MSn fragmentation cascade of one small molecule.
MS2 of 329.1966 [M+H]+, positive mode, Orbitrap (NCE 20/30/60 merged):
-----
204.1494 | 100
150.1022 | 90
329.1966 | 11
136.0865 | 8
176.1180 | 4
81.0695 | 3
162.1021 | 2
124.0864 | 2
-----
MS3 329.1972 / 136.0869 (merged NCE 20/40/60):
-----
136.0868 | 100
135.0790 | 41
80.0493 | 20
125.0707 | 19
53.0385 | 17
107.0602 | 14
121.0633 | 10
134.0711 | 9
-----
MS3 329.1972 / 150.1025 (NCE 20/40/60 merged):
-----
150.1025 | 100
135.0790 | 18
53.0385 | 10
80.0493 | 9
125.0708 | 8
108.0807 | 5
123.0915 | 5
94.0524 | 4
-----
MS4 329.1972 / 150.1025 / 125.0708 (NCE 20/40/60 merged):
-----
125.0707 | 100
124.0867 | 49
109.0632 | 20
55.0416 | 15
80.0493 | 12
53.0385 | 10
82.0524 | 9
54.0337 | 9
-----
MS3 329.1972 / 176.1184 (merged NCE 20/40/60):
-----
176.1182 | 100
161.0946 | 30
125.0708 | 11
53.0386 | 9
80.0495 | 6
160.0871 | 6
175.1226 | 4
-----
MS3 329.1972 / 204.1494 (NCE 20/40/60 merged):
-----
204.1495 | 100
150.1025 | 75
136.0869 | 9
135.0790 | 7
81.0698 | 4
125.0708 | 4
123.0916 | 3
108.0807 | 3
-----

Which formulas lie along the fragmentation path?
C18H25N4O2+, minus C11H15NO2 gives C7H10N3+
C18H25N4O2+, minus C10H13NO2 gives C8H12N3+
C18H25N4O2+, minus C8H11NO2 gives C10H14N3+
C18H25N4O2+, minus C6H7NO2 gives C12H18N3+
Which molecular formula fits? C18H24N4O2. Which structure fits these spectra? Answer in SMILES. CCc1cnc(N2CCCC(COc3cccc(OC)n3)C2)nc1. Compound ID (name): 5-ethyl-2-(3-{[(6-methoxypyridin-2-yl)oxy]methyl}piperidin-1-yl)pyrimidine.
